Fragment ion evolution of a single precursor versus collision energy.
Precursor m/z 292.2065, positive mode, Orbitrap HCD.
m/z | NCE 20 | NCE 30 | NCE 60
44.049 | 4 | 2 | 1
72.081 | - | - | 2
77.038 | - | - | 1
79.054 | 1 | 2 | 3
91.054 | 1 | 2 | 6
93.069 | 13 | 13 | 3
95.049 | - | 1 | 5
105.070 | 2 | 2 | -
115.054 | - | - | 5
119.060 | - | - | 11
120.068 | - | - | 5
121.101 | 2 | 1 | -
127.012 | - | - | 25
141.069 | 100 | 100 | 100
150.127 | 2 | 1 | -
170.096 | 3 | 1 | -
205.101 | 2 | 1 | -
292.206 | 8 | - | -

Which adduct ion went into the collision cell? [M+H]+. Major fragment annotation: 141.069 C11H9+; 93.069 C7H9+. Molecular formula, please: C21H25N. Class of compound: Benzenoids / Naphthalenes. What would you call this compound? terbinafine. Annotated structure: CN(CC=CC#CC(C)(C)C)Cc1cccc2ccccc12.
